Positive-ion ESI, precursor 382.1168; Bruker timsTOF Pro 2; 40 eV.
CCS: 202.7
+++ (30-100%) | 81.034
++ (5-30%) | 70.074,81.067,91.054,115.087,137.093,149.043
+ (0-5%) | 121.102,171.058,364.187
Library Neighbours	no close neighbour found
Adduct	[M+Na]+
Formula	C21H17N3O3
Smiles	O=C(c1cc(-c2ccncc2)on1)N(Cc1ccccc1)Cc1ccco1
